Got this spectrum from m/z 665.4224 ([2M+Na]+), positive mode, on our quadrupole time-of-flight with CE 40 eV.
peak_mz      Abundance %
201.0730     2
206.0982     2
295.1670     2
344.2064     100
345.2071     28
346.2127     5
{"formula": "C16H27N5O2"}
